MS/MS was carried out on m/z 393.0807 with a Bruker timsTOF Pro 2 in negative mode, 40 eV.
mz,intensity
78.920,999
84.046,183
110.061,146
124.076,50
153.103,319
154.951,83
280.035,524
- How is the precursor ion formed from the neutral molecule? [M-H]-
- Mass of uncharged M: 394.0892
- Assigned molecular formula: C18H23BrN2O3
- Which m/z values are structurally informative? 78.920 = bromide
- Structure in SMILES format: CCC(c1ccc(Br)cc1)N1CCN(C(=O)C2(C(=O)O)CC2)CC1
